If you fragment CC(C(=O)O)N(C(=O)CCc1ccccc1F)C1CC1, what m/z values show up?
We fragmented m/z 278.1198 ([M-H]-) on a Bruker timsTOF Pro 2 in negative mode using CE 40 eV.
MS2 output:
mz 73.0300; ab 207; label C3H5O2-
mz 93.0341; ab 28; label C6H5O-
mz 95.0309; ab 334; label C6H4F-
mz 116.0515; ab 29
mz 121.0465; ab 68; label C8H6F-
mz 128.0722; ab 999; label C6H10NO2-
mz 143.0485; ab 93
mz 144.0572; ab 22
mz 149.0454; ab 29
mz 157.0669; ab 57
Collision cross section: 165.0
